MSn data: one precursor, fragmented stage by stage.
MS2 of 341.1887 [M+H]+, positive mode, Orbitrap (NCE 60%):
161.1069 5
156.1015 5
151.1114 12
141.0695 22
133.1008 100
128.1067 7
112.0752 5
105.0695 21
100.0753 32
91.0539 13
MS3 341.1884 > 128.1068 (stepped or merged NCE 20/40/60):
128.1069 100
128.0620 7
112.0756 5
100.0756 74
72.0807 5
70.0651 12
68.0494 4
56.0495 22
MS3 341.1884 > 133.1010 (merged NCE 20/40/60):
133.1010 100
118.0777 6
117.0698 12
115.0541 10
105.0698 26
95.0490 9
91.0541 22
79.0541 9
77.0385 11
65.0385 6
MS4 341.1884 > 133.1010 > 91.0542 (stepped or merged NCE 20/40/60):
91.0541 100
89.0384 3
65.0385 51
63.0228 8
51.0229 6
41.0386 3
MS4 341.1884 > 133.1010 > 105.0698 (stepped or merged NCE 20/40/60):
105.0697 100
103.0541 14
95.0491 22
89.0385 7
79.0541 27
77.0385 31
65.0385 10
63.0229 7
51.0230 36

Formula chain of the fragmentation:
C17H29N2O3S+ -(C10H15NO2S)-> C7H14NO+
C17H29N2O3S+ -(C7H16N2O3S)-> C10H13+ -(C3H6)-> C7H7+
C17H29N2O3S+ -(C7H16N2O3S)-> C10H13+ -(C2H4)-> C8H9+
Formula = C17H28N2O3S
Name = 2,3,5,6-tetramethyl-N-(3-morpholin-4-ylpropyl)benzenesulfonamide
Smiles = Cc1cc(C)c(C)c(S(=O)(=O)NCCCN2CCOCC2)c1C
